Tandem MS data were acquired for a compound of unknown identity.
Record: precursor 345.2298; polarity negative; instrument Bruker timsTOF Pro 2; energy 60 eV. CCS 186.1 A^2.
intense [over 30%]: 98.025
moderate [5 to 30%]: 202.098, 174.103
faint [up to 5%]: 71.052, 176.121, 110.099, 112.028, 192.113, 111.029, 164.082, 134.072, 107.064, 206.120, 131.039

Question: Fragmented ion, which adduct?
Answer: [M-H]-
Question: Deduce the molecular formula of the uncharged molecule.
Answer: C19H30N4O2
Question: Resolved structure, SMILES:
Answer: Cc1[nH]ncc1CCCNC(=O)C1CC(=O)N(C2CCC(C)CC2)C1
